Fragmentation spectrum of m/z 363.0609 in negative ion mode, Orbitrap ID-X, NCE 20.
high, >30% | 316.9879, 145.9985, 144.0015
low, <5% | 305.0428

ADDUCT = [M+Cl]-
CANDIDATE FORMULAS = C14H20N2O3S2 (-0.1 ppm), C13H22ClFO4S (+1.1 ppm), C16H15F3O4 (-2.3 ppm), C8H21N6O2PS2 (+3.0 ppm), C11H21FN2O4S2 (-3.6 ppm); 35 CHNOPSFCl formulas within 5 ppm
FORMULA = C14H20N2O3S2
RDBE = 6
SMILES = O=C(NCC1CCN(S(=O)(=O)C2CC2)CC1)c1ccsc1
